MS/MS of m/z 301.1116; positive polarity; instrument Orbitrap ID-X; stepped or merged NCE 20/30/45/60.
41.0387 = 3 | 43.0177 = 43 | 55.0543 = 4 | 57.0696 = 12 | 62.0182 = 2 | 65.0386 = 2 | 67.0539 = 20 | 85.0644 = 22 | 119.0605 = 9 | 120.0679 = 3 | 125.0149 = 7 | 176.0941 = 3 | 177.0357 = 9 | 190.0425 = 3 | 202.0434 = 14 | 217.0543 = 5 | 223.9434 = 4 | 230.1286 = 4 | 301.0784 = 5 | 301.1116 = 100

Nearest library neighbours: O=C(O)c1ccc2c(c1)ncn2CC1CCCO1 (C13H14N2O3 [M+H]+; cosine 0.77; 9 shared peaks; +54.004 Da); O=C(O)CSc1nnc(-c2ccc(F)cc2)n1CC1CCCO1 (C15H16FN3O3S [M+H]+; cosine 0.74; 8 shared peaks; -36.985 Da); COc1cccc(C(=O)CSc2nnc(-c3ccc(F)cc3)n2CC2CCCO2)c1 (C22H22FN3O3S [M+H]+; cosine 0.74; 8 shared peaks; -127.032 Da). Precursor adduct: [M+H]+. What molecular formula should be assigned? C15H16N4OS. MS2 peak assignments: 202.0434 C10H8N3S+; 85.0644 C5H9O+; 67.0539 C5H7+; 57.0696 C4H9+; 43.0177 C2H3O+. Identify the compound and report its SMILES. N#CCSc1nc(NCC2CCCO2)c2ccccc2n1.
